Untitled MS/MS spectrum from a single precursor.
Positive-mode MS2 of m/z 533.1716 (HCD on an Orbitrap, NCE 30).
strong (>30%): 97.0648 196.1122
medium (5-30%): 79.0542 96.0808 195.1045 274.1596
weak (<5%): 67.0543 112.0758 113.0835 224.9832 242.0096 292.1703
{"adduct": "[M+H]+", "formula": "C27H27F3N2O4S", "name": "SMAP-2", "smiles": "c1cc(S(=O)(=O)NC2CCCC(N3c4ccccc4CCc4ccccc43)C2O)ccc1OC(F)(F)F"}
